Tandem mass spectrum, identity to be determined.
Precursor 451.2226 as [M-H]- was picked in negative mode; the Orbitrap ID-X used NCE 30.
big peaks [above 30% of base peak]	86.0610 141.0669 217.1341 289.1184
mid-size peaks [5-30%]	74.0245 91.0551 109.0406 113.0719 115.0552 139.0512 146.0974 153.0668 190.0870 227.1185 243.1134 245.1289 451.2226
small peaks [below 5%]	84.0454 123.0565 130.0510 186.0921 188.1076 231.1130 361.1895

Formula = C26H32N2O5
Name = Delapril
Smiles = CCOC(=O)C(CCc1ccccc1)NC(C)C(=O)N(CC(=O)O)C1Cc2ccccc2C1
